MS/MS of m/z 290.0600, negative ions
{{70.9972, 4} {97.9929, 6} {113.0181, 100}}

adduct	[M-H]-
neutral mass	291.0678
formula	C13H13N3O3S
fragments	113.0181 C4H5N2S-
groups	urea, benzene ring, thiazole
name	1-[(1,3-dioxaindan-5-yl)methyl]-3-(5-methyl-1,3-thiazol-2-yl)urea
smiles	Cc1cnc(NC(=O)NCc2ccc3c(c2)OCO3)s1
instrument	Bruker timsTOF Pro 2
collision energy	40 eV
ccs	172.7
